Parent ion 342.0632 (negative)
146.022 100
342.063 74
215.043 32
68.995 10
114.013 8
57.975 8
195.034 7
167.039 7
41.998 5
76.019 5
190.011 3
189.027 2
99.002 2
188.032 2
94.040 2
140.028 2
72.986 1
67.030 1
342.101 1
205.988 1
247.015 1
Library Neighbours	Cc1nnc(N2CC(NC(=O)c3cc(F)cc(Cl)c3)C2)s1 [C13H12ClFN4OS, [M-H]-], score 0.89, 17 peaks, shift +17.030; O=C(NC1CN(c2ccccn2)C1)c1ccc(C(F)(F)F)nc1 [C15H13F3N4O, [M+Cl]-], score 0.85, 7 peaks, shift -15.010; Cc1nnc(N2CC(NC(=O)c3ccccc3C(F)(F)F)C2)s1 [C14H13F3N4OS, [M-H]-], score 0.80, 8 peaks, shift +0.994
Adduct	[M-H]-
Candidate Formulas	C8H15F2N7O2S2 (+2.3 ppm), C13H12F3N5OS (-2.9 ppm), C11H15F2NO9 (-2.9 ppm), C8H15F5N3O4P (-4.5 ppm); 44 CHNOPSFCl formulas within 5 ppm
Formula	C13H12F3N5OS
Fragments	195.034 C7H7N4OS-, 167.039 C6H7N4S-, 146.022 C6H3F3N-, 114.013 C3H4N3S-, 68.995 CF3-
Groups	amide, pyridine, trifluoromethyl
Smiles	Cc1nnc(N2CC(NC(=O)c3ccc(C(F)(F)F)nc3)C2)s1
Instrument	Orbitrap ID-X
Collision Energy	stepped or merged NCE 20/30/60
